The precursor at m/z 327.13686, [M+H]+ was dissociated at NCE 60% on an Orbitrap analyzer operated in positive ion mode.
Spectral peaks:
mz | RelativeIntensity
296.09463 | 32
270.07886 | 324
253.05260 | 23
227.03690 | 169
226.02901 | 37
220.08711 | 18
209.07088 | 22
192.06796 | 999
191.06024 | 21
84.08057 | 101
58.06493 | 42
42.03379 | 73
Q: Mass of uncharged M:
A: 326.1298
Q: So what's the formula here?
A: C18H19ClN4
Q: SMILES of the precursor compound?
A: CN1CCN(C2=Nc3cc(Cl)ccc3Nc3ccccc32)CC1
Q: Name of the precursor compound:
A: clozapine
